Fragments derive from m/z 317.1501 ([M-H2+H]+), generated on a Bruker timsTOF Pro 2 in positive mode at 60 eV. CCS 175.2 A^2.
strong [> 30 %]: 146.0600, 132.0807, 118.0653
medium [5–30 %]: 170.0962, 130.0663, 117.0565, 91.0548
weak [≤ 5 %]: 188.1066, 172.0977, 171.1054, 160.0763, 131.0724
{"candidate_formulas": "C17H22N2O4 (+1.6 ppm), C15H24F2N2OS (+2.3 ppm), C17H22F4O (-6.9 ppm); 33 CHNOPSFCl formulas within 10 ppm", "formula": "C17H22N2O4", "diagnostic_ions": "91.0548 = benzyl/tropylium", "groups": "carboxylic acid; amide; lactam; benzene ring", "smiles": "O=C(O)CCN(C)C(=O)CCCN1C(=O)CCc2ccccc21"}
